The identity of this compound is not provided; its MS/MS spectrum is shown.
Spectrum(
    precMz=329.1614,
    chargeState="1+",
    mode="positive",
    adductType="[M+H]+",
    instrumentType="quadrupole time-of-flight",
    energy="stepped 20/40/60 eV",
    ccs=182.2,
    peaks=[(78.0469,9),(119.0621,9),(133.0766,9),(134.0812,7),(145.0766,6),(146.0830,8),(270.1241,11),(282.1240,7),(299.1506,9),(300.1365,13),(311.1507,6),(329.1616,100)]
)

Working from [M+H]+: M = 329.1614 - 1.0073 = 328.1541 Da.
Mass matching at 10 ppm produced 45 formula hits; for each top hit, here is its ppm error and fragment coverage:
C14H21FN4O4 -1.7 ppm, 100%
C17H20N4O3 +1.8 ppm, 100%
C15H25N2O4P -3.3 ppm, 100%
C11H21N8O2P +4.9 ppm, 100%
C10H17FN10O2 +6.5 ppm, 100%
Candidate C17H20N4O3 preferred (+1.8 ppm, RDBE 10); candidates such as C14H21FN4O4 achieve the same coverage only with more heteroatom kinds.
Observed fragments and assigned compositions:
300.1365 C16H18N3O3+, loss of CH3N
299.1506 C16H19N4O2+, loss of formaldehyde (CH2O)
282.1240 C16H16N3O2+, loss of CH5NO
270.1241 C15H16N3O2+, loss of C2H5NO
133.0766 C8H9N2+, loss of C9H12N2O3
119.0621 C7H7N2+, loss of C10H14N2O3
78.0469 C6H6+, loss of C11H15N4O3
Suggested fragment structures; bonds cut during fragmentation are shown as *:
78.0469 *c1ccc(*)cc1
Correct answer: O=[N+]([O-])c1ccc(CN2CCc3nc[nH]c3C23CCOCC3)cc1 with formula C17H20N4O3
